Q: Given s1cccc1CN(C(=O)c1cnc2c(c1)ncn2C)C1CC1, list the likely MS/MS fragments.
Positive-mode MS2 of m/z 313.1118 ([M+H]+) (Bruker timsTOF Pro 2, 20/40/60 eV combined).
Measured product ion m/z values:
92.037 3
97.011 6
105.045 4
106.053 3
132.056 12
133.064 75
146.072 4
147.079 10
158.061 3
160.065 33
161.095 11
188.082 7
201.078 27
215.093 4
313.113 100
CCS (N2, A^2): 177.6
